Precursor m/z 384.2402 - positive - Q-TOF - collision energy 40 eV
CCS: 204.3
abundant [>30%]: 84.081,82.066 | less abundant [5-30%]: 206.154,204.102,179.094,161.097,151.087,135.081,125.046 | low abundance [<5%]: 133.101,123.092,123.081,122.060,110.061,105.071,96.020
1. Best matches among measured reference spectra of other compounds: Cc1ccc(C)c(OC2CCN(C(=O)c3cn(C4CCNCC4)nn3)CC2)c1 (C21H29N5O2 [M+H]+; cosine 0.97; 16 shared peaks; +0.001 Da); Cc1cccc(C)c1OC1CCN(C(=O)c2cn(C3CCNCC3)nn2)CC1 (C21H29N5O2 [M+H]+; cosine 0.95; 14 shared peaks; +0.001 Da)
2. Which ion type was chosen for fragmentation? [M+H]+
3. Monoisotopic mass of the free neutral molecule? 383.2321
4. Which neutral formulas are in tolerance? C12H31FN9O2P (+1.8 ppm), C21H29N5O2 (+2.1 ppm), C17H37NO6S (-3.2 ppm), C15H31F2N5O4 (-3.9 ppm), C13H34ClN9S (-4.5 ppm); 35 CHNOPSFCl formulas within 10 ppm
5. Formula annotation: C21H29N5O2
6. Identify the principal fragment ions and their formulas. 206.154 C13H20NO+; 179.094 C8H11N4O+; 161.097 C11H13O+; 84.081 C5H10N+; 82.066 C5H8N+
7. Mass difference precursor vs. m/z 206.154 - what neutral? C8H10N4O
8. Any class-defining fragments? 84.081 = tetrahydropyridinium (piperidine type)
9. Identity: 4-(3,4-dimethylphenoxy)-1-[1-(piperidin-4-yl)-1H-1,2,3-triazole-4-carbonyl]piperidine
10. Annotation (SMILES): Cc1ccc(OC2CCN(C(=O)c3cn(C4CCNCC4)nn3)CC2)cc1C
